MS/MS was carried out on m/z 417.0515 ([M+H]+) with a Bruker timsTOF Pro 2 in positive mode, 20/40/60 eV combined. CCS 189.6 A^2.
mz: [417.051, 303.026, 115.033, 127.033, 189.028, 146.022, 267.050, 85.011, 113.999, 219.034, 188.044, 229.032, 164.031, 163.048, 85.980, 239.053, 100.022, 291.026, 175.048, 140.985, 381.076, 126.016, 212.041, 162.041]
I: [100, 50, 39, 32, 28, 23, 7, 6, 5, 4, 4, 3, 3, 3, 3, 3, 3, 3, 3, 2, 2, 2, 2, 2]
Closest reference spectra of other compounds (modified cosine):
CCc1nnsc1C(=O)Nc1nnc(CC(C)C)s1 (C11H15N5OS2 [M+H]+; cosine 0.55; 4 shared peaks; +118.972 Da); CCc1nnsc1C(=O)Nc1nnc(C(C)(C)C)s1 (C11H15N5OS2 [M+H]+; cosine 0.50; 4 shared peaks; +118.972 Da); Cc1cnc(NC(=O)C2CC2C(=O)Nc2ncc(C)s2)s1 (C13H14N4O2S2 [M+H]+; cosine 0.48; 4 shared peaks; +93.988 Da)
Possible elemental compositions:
C15H12ClF3N6OS (+2.0 ppm), C17H18ClO8P (+3.5 ppm), C26H9FN2OS (+5.4 ppm), C12H18ClF4O7P (+6.6 ppm), C22H18Cl2O2S (+9.1 ppm); 317 CHNOPSFCl formulas within 10 ppm
Q: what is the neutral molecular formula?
C15H12ClF3N6OS
Composition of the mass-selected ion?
C15H13ClF3N6OS+
Proposed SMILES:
Nc1nc(CCNc2cnn(-c3ccc(C(F)(F)F)cn3)c(=O)c2Cl)cs1
